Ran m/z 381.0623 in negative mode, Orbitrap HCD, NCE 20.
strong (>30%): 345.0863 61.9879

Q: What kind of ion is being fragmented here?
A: [M+Cl]-
Q: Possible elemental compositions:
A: C18H13F3N2O2 (0.0 ppm), C16H10N8O2 (+0.7 ppm), C14H20FN2O3PS (+3.7 ppm), C11H10F4N8O (+4.4 ppm); 50 CHNOPSFCl formulas within 5 ppm
Q: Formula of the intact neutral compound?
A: C18H13F3N2O2
Q: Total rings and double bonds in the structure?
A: 12
Q: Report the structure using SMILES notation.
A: c1(C(F)(F)F)cccc(C(=O)NCc2ccc(-c3ccco3)nc2)c1
